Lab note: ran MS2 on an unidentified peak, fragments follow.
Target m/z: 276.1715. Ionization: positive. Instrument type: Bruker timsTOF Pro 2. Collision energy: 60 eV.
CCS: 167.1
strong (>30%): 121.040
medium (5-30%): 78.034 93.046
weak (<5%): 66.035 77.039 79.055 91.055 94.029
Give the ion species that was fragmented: [M+H]+
Neutral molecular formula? C15H21N3O2
Which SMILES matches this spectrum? O=C(Nc1cccnc1)N1CCCC1C1CCOCC1
